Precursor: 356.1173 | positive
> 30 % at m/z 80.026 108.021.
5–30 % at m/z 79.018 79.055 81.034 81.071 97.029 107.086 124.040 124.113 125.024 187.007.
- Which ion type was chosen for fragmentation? [M+H]+
- Determine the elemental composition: C16H21NO6S
- Exercise: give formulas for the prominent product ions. 124.113 C8H14N+; 108.021 C6H4O2+; 97.029 C5H5O2+; 81.034 C5H5O+; 80.026 C5H4O+
- Which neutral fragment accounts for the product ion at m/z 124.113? C8H8O6S
- IHD? 7
- Give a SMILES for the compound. CS(=O)(=O)Cc1ccc(C(=O)N2C(C(=O)O)CC3CCCCC32)o1
- Which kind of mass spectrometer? Bruker timsTOF Pro 2
- Which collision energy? 60 eV
- CCS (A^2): 176.9
